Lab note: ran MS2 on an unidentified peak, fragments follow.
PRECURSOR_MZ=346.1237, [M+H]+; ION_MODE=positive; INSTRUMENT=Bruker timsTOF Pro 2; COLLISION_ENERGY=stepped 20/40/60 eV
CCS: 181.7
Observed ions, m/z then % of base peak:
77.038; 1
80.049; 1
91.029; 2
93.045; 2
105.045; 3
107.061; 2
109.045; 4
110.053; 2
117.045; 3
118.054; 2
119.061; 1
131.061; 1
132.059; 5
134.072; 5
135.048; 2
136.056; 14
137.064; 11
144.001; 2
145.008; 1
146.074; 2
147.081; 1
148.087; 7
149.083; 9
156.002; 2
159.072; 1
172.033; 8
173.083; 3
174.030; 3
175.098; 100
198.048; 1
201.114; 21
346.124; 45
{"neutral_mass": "345.1157", "precursor_ion": "C17H18ClFN5+", "diagnostic_ions": "109.045 = fluorobenzyl", "formula": "C17H17ClFN5", "groups": "aniline nitrogen, nitrile, benzene ring, piperazine, aryl fluoride, aryl chloride", "smiles": "Cc1nnc(N2CCN(c3ccc(F)cc3Cl)CC2)c(C#N)c1C"}
